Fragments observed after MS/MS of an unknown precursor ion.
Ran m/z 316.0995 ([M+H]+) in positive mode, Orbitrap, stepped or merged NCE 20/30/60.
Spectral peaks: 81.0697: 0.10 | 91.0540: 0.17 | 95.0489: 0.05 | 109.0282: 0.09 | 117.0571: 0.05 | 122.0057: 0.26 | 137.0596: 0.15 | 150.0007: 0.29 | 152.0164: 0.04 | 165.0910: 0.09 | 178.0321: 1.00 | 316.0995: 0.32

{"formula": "C17H17NO3S", "smiles": "CCOc1ccc(OCCSc2nc3ccccc3o2)cc1"}
